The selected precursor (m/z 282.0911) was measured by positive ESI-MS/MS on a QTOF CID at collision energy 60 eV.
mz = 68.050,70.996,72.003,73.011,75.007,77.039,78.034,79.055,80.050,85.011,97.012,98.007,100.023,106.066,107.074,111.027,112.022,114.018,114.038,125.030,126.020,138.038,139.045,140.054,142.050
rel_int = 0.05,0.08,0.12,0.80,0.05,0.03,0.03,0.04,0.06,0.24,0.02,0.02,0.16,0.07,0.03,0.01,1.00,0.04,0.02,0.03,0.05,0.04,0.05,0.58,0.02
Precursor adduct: [M+H]+. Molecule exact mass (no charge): 281.0834. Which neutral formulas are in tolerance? C12H15N3O3S (+1.5 ppm), C9H14ClF2N5O (-5.9 ppm), C11H18Cl2FN3 (-8.4 ppm); 32 CHNOPSFCl formulas within 10 ppm. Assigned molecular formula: C12H15N3O3S. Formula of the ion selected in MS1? C12H16N3O3S+. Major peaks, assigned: 140.054 C7H10NS+; 112.022 C5H6NS+; 100.023 C4H6NS+. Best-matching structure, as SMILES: CCC(NC(=O)c1cc(OC)no1)c1ncc(C)s1.
